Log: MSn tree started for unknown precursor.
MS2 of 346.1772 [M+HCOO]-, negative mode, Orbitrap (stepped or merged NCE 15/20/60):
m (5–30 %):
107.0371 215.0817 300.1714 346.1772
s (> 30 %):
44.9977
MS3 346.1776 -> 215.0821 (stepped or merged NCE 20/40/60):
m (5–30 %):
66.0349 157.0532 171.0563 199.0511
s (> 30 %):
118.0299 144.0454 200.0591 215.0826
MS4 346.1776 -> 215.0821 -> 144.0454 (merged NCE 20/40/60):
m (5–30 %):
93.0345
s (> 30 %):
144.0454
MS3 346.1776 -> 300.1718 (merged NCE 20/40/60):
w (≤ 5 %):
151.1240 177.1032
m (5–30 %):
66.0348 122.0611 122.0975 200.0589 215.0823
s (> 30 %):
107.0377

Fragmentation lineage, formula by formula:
C18H24N3O4- -(C6H13NO2)-> C12H11N2O2-
C18H24N3O4- -(CH2O2)-> C17H22N3O2-
Q: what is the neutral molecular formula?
C17H23N3O2
Propose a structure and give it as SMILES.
COc1ccc(NC(=O)NCC#CCN2CCCCC2)cc1
